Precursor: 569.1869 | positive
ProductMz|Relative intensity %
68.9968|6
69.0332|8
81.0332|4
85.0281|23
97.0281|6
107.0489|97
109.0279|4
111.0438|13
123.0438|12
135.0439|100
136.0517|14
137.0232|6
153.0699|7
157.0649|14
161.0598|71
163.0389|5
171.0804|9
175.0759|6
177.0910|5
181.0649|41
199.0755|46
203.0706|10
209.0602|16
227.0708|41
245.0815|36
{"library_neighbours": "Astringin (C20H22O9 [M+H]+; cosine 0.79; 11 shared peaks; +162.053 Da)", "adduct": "[M+H]+", "formula": "C26H32O14", "name": "Mulberroside A", "smiles": "OCC1OC(Oc2cc(O)cc(C=Cc3ccc(OC4OC(CO)C(O)C(O)C4O)cc3O)c2)C(O)C(O)C1O", "main_family": "Moraceae", "instrument": "Orbitrap ID-X", "collision_energy": "60% (normalized)"}
